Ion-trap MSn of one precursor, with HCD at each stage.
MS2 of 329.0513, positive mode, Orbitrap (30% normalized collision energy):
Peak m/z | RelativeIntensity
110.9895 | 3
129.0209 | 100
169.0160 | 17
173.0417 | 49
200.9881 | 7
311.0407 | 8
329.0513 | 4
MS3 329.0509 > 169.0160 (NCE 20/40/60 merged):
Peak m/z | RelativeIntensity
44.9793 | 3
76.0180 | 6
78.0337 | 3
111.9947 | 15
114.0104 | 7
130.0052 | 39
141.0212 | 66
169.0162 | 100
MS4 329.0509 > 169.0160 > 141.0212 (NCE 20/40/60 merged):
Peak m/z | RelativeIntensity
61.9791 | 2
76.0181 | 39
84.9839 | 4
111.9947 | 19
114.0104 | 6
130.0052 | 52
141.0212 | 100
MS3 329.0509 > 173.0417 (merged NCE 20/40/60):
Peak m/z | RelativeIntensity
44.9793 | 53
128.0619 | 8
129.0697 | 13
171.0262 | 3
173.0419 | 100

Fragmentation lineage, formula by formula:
C17H14ClN2OS+ -(C10H8S)-> C7H6ClN2O+ -(CO)-> C6H6ClN2+
C17H14ClN2OS+ -(C6H5ClN2O)-> C11H9S+
- State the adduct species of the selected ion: [M+H]+
- Which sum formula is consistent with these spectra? C17H13ClN2OS
- Best-matching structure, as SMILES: O=C(CSc1ccc2ccccc2c1)Nc1ccc(Cl)cn1
- Which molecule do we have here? N-(5-chloro-2-pyridinyl)-2-(2-naphthylsulfanyl)acetamide
